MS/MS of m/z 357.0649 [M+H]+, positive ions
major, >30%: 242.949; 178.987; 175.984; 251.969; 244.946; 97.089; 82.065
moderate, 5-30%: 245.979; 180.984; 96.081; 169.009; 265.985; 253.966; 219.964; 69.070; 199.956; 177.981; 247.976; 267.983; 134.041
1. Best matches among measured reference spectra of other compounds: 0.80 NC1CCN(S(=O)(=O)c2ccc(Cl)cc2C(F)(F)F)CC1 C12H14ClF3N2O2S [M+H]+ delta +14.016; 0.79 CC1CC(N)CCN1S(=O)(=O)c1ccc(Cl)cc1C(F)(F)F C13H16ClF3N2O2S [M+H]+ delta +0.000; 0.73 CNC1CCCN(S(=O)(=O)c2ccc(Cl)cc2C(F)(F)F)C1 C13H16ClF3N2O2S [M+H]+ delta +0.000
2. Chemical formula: C13H16ClF3N2O2S
3. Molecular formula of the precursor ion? C13H17ClF3N2O2S+
4. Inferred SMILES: C(F)(F)(F)c1cccc(Cl)c1S(=O)(=O)N1CCC(N)CC1C
5. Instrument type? Bruker timsTOF Pro 2
6. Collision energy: 40 eV
7. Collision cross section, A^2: 168.9
